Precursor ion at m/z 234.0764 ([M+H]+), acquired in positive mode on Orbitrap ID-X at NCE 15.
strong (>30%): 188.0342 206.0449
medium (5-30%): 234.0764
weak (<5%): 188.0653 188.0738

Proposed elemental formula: C12H11NO4. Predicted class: Quinolones and derivatives. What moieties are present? ester, lactam, ketone, benzene ring. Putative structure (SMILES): CCOC(=O)C1C(=O)C(=O)Nc2ccccc21.
